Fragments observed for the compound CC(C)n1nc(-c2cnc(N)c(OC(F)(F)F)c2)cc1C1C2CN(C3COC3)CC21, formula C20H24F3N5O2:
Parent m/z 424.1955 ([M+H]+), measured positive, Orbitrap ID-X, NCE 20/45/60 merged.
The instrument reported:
[m/z 56.049: 592 = C3H6N+; m/z 86.060: 299 = C4H8NO+; m/z 285.096: 165 = C12H12F3N4O+; m/z 297.096: 148 = C13H12F3N4O+; m/z 327.143: 134 = C15H18F3N4O+; m/z 339.143: 284 = C16H18F3N4O+; m/z 394.185: 533 = C19H23F3N5O+; m/z 424.196: 999 = C20H25F3N5O2+]
